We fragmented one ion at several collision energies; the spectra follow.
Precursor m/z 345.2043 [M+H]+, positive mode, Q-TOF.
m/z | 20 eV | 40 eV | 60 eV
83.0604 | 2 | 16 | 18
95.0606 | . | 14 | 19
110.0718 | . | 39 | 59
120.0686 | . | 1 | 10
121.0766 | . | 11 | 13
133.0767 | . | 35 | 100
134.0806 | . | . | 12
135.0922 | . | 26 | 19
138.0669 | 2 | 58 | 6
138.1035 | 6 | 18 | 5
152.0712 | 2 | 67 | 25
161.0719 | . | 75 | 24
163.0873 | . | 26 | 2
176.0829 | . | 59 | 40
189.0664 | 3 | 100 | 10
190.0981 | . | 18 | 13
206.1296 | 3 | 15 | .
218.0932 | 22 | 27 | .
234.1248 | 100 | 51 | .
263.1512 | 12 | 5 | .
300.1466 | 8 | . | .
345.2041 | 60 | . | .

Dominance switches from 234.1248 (C12H16N3O2+) to 133.0767 (C8H9N2+) across the collision energy range.
- Label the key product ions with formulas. 263.1512 C13H19N4O2+, 234.1248 C12H16N3O2+, 218.0932 C11H12N3O2+, 206.1296 C11H16N3O+, 190.0981 C10H12N3O+, 189.0664 C10H9N2O2+, 176.0829 C9H10N3O+, 163.0873 C9H11N2O+
- Identify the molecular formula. C17H24N6O2
- Structure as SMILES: CCN1C(=O)CCC(C(=O)N(C)c2ccn(C)n2)C1c1nccn1C
